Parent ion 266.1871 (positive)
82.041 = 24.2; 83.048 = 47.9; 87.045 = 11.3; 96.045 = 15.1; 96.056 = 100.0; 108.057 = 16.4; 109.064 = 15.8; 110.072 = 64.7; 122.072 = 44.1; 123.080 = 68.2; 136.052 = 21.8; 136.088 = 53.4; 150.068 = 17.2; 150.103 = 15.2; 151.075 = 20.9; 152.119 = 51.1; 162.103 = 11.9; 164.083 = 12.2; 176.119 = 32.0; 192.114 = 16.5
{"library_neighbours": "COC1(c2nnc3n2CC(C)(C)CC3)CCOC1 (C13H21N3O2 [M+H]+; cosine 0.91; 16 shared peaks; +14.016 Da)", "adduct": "[M+H]+", "neutral_mass": "265.1790", "formula": "C14H23N3O2", "precursor_ion": "C14H24N3O2+", "fragments": "136.088 C7H10N3+; 110.072 C5H8N3+; 96.056 C4H6N3+", "smiles": "CCOC1(c2nnc3n2CC(C)(C)CC3)CCOC1", "instrument": "Bruker timsTOF Pro 2", "collision_energy": "60 eV", "ccs": "160.9"}
